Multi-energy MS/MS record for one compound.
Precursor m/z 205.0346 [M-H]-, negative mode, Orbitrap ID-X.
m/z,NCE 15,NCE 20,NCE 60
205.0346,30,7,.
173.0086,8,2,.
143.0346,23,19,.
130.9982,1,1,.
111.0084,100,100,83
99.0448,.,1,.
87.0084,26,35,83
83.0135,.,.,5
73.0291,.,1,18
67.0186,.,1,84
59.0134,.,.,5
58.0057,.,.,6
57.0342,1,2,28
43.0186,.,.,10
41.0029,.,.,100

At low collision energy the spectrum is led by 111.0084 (C5H3O3-); at high energy, 41.0029 (C2HO-) takes over.
Question: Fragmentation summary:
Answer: 143.0346 C6H7O4-, 111.0084 C5H3O3-, 87.0084 C3H3O3-, 73.0291 C3H5O2-, 67.0186 C4H3O-, 57.0342 C3H5O-, 41.0029 C2HO-
Question: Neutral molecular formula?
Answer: C7H10O7
Question: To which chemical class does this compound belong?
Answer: Tricarboxylic acids and derivatives
Question: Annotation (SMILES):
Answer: COC(=O)C(O)(CC(=O)O)CC(=O)O
Question: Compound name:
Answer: 3-Hydroxy-3-(methoxycarbonyl)pentanedioic acid
Question: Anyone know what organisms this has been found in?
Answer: Citrus trifoliata
